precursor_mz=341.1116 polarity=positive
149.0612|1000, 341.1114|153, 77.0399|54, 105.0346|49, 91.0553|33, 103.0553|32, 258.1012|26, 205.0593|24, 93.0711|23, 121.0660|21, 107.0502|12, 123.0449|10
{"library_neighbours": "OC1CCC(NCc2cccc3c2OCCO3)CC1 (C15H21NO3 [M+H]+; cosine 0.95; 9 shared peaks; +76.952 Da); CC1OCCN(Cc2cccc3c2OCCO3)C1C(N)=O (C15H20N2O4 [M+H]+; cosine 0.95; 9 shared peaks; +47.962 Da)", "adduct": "[M+H]+", "candidate_formulas": "C16H15F3N2O3 (+2.5 ppm), C7H20F3N6O2PS (-4.4 ppm), C19H14F2N2O2 (+5.8 ppm), C12H22FN2O4PS (+6.3 ppm), C16H21O6P (-9.6 ppm); 88 CHNOPSFCl formulas within 10 ppm", "formula": "C16H15F3N2O3", "smiles": "FC(F)(F)COc1ccc(NCc2cccc3c2OCCO3)cn1", "instrument": "Bruker timsTOF Pro 2", "collision_energy": "stepped 20/40/60 eV", "ccs": "178.1"}
